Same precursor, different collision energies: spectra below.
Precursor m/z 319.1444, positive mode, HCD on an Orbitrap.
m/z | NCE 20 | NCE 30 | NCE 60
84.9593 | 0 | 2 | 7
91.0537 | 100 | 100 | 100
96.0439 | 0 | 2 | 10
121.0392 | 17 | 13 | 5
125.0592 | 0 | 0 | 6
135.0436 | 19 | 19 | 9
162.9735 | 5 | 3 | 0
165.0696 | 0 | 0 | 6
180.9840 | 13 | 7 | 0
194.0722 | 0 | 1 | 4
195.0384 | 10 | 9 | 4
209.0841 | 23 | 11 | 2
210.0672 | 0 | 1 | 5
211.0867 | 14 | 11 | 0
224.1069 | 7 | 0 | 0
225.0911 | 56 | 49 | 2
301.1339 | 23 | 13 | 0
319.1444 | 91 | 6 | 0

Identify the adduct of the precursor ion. [M+H]+. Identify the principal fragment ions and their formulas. 301.1339 C20H17N2O+; 225.0911 C15H13O2+; 211.0867 C13H11N2O+; 209.0841 C14H11NO+; 135.0436 C8H7O2+; 121.0392 C6H5N2O+; 91.0537 C7H7+. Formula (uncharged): C20H18N2O2. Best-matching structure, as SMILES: COc1cccc(C(=O)N(Cc2ccccc2)c2ccccn2)c1.
